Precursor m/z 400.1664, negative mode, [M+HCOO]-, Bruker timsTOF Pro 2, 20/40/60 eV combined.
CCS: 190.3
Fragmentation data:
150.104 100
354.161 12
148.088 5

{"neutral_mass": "355.1678", "candidate_formulas": "C13H19F2N9O (+0.4 ppm), C15H25N5O3S (+1.1 ppm), C12H23F6N3O2 (-3.5 ppm), C14H28Cl2FN5 (-6.7 ppm); 45 CHNOPSFCl formulas within 10 ppm", "formula": "C15H25N5O3S", "fragments": "354.161 C15H24N5O3S-; 150.104 C8H12N3-; 148.088 C8H10N3-", "smiles": "CS(=O)(=O)N1CCC(CNC(=O)N2CCC(c3ncc[nH]3)CC2)C1"}
